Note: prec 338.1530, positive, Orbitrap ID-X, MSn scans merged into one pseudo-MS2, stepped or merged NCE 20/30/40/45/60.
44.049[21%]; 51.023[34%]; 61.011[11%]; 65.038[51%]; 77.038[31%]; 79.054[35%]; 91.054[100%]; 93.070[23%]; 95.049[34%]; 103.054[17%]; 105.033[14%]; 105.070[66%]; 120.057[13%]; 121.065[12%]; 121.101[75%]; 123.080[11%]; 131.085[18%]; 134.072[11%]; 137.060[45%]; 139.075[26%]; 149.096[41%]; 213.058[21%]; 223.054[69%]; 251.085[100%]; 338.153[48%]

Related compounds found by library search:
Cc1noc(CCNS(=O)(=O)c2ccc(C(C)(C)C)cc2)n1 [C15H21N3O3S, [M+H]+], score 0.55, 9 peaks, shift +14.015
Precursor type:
[M+H]+
Which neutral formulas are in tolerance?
C14H25F2N3S2 (-0.2 ppm), C16H23N3O3S (-0.9 ppm), C9H17F6N7 (+2.3 ppm), C16H20F5NO (-2.3 ppm); 24 CHNOPSFCl formulas within 5 ppm
Provide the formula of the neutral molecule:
C16H23N3O3S
The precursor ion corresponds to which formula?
C16H24N3O3S+
Main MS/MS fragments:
213.058 C10H13O3S+; 149.096 C10H13O+; 121.101 C9H13+; 105.070 C8H9+; 93.070 C7H9+; 91.054 C7H7+; 77.038 C6H5+; 44.049 C2H6N+
Best-matching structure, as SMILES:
CCOc1ccc(S(=O)(=O)NCCCn2ccnc2)c(C)c1C
Best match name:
4-ethoxy-N-[3-(1H-imidazol-1-yl)propyl]-2,3-dimethylbenzene-1-sulfonamide
